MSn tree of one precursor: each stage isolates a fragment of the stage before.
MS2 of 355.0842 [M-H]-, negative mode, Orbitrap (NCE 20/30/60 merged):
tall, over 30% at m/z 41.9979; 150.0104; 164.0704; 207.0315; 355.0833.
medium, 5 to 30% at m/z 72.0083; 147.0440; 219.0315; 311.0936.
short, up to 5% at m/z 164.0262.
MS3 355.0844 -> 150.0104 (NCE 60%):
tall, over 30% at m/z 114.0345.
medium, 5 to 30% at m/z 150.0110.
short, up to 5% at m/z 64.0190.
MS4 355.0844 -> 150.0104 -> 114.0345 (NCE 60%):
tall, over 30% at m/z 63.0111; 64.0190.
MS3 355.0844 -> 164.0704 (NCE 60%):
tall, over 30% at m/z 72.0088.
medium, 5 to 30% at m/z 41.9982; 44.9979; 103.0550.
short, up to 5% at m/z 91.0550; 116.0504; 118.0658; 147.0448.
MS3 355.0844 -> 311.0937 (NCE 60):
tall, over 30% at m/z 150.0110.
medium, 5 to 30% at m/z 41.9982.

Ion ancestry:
C19H16ClN2O3- -(CO2)-> C18H16ClN2O-
FORMULA: C19H17ClN2O3
SMILES: O=C(Cn1ccc2ccc(Cl)cc21)NC(Cc1ccccc1)C(=O)O
